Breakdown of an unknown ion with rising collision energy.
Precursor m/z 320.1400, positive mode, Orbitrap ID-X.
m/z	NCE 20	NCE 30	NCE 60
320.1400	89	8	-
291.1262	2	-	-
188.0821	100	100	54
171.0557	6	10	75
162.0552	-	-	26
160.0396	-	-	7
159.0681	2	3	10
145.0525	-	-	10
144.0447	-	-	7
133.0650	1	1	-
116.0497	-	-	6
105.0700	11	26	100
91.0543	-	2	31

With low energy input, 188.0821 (C10H10N3O+) is the prominent product ion; with high energy input, 105.0700 (C8H9+) is.
1. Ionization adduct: [M+H]+
2. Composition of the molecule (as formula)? C19H17N3O2
3. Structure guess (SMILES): O=C(CCc1ccccc1)NN=Cc1ccc2cccc(O)c2n1
